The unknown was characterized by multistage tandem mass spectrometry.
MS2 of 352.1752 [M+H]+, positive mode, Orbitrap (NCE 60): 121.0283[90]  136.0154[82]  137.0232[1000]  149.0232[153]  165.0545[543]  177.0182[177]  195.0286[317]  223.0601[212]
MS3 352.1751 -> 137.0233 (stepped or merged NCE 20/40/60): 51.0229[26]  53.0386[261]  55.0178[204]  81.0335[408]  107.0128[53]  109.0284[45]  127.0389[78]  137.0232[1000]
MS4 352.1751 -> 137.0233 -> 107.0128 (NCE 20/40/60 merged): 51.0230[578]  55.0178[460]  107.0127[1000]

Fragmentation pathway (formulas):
C18H26NO6+ -(C11H21NO3)-> C7H5O3+ -(CH2O)-> C6H3O2+
Question: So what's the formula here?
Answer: C18H25NO6
Question: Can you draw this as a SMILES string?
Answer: CCOc1cc(C(=O)N(C)CC2CCCCO2)ccc1OCC(=O)O
